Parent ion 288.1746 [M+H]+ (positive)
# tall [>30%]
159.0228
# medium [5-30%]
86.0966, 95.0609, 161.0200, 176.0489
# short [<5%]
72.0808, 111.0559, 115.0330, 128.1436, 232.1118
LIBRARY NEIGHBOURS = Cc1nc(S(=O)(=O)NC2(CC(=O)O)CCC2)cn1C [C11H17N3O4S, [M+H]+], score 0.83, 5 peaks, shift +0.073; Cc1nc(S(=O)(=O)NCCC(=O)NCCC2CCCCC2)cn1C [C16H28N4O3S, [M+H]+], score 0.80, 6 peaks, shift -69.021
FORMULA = C13H25N3O2S
FRAGMENTS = 176.0489 C5H10N3O2S+; 95.0609 C5H7N2+; 86.0966 C5H12N+
RDBE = 3
SMILES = CCn1cnc(S(=O)(=O)N(CC(C)C)CC(C)C)c1
NAME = 1-ethyl-N,N-bis(2-methylpropyl)-1H-imidazole-4-sulfonamide
INSTRUMENT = Bruker timsTOF Pro 2
COLLISION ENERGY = 40 eV
CCS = 170.6
